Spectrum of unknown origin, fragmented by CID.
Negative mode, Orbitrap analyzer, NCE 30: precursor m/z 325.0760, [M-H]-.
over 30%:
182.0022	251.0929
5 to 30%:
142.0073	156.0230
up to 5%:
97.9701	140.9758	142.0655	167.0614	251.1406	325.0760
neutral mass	326.0837
formula	C16H14N4O2S
rdbe	12
groups	amide, thioether, benzene ring
smiles	Cc1n[nH]c(SCC(=O)Nc2ccc3ccccc3c2)nc1=O
